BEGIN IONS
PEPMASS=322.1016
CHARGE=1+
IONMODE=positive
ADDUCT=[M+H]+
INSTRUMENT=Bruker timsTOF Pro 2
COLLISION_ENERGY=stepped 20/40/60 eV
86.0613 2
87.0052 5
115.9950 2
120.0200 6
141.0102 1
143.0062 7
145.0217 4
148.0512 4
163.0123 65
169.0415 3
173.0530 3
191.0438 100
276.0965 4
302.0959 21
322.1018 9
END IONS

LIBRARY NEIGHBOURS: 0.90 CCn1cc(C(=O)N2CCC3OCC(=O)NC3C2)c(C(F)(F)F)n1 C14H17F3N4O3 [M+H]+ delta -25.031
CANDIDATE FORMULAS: C12H14F3N3O4 (+2.1 ppm), C7H15ClF3N7O2 (+4.8 ppm), C12H18Cl2FN5 (+6.2 ppm); 62 CHNOPSFCl formulas within 10 ppm
FORMULA: C12H14F3N3O4
SMILES: CCn1ncc(C(=O)N2CCOC(C(=O)O)C2)c1C(F)(F)F
